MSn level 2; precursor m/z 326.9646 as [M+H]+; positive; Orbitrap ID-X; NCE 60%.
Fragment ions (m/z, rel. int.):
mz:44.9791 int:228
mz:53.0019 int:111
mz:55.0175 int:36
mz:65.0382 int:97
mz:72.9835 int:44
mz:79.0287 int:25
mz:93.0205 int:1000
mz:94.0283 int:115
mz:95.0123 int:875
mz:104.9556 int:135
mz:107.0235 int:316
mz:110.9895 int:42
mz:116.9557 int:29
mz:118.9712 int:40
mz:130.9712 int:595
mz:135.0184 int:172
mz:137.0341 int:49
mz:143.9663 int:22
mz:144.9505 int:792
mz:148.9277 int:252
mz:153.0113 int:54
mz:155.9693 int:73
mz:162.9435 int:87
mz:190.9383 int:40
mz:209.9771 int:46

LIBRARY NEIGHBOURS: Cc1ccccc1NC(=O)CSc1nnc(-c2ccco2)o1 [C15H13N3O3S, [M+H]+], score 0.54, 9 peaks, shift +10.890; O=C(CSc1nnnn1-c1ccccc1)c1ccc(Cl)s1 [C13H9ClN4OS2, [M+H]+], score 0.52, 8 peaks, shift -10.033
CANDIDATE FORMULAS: C7H7ClF3O7P (+1.0 ppm), C10H3FN4O4S2 (-2.0 ppm), C15H3ClF4S (-2.1 ppm), C12H7ClN2O3S2 (-4.1 ppm), C8H4ClFN2O9 (-4.9 ppm); 42 CHNOPSFCl formulas within 5 ppm
FORMULA: C12H7ClN2O3S2
PRECURSOR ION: C12H8ClN2O3S2+
FRAGMENTS: 162.9435 C5H4ClS2+, 153.0113 C6H5N2OS+, 144.9505 C5H2ClOS+, 137.0341 C6H5N2O2+, 135.0184 C6H3N2O2+, 130.9712 C5H4ClS+, 107.0235 C5H3N2O+, 44.9791 CHS+
SMILES: O=C(CSc1nnc(-c2ccco2)o1)c1ccc(Cl)s1
